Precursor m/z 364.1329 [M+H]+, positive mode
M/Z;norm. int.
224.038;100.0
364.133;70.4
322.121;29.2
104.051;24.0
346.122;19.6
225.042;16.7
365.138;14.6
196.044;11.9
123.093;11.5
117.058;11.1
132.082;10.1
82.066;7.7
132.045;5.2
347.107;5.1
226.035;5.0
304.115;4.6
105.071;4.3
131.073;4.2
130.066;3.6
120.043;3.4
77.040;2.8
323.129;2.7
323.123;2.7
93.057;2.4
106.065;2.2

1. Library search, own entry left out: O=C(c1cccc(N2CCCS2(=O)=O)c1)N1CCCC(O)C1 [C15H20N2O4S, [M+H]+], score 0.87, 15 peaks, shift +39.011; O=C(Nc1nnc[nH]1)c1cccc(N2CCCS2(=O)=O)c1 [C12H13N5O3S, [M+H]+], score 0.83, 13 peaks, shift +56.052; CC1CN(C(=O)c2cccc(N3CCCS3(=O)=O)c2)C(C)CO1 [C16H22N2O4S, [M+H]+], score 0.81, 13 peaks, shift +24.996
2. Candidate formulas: C10H21N9O2S2 (-0.9 ppm), C17H21N3O4S (+1.0 ppm), C12H22ClN7O2S (+3.3 ppm), C14H25N3O4S2 (-8.3 ppm); 91 CHNOPSFCl formulas within 10 ppm
3. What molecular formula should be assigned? C17H21N3O4S
4. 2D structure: O=C1CC2CCC(CN1)N2C(=O)c1cccc(N2CCCS2(=O)=O)c1
5. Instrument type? Bruker timsTOF Pro 2
6. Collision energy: stepped 20/40/60 eV
7. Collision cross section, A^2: 174.6
